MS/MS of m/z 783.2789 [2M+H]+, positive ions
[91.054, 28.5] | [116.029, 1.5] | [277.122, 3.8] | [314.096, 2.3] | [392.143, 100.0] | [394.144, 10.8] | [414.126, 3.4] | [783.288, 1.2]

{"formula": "C22H21N3O2S", "fragments": "392.143 C22H22N3O2S+; 91.054 C7H7+", "rdbe": "14", "smiles": "n1(Cc2ccccc2)c(C)nnc1SCc1cc(=O)oc2cc(C)c(C)cc12", "instrument": "Bruker timsTOF Pro 2", "collision_energy": "20/40/60 eV combined", "ccs": "276.5"}
